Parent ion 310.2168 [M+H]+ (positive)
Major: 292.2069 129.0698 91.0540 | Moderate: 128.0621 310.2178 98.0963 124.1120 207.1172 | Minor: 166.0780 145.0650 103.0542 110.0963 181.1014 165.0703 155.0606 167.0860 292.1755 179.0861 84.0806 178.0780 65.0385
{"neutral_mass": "309.2093", "candidate_formulas": "C13H29ClFN5 (-0.1 ppm), C21H27NO (+0.8 ppm), C11H25F2N7O (+2.1 ppm), C18H28FNO2 (-2.9 ppm); 5 CHNOPSFCl formulas within 5 ppm", "formula": "C21H27NO", "fragments": "292.2069 C21H26N+; 207.1172 C16H15+; 166.0780 C13H10+; 129.0698 C10H9+; 128.0621 C10H8+; 124.1120 C8H14N+; 98.0963 C6H12N+; 91.0540 C7H7+", "class": "Benzenoids > Benzene and substituted derivatives > Diphenylmethanes", "smiles": "c1ccc(C(O)(CCCN2CCCCC2)c2ccccc2)cc1", "name": "Diphenidol", "instrument": "Orbitrap ID-X", "collision_energy": "merged NCE 20/30/60"}
